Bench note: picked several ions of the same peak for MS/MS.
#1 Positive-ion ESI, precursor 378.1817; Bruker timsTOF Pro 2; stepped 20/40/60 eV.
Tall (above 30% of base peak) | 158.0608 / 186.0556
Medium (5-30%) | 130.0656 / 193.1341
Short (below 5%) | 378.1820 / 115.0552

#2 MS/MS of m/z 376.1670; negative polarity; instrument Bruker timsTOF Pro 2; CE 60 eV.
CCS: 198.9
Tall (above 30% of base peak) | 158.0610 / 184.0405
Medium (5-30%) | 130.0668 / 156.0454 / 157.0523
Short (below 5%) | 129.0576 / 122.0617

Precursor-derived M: 377.1744 from 378.1817 as [M+H]+; 377.1743 from 376.1670 as [M-H]-.
{"formula": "C22H23N3O3", "fragments": "from the [M-H]- precursor, 184.0405 C11H6NO2-, 158.0610 C10H8NO-, 157.0523 C10H7NO-, 156.0454 C10H6NO-, 130.0668 C9H8N-", "smiles": "Cc1c(NC(=O)Cc2cc3ccccc3[nH]c2=O)cccc1N1CCOCC1"}
